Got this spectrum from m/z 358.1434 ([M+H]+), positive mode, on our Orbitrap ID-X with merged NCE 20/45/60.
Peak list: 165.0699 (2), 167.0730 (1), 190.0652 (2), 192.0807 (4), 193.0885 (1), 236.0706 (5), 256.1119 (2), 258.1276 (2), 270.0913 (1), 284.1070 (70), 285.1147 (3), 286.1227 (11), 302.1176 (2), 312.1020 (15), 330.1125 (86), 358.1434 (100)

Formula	C23H19NO3
Smiles	CCOC(=O)Cc1cc(-c2ccccc2O)nc2ccc3ccccc3c12
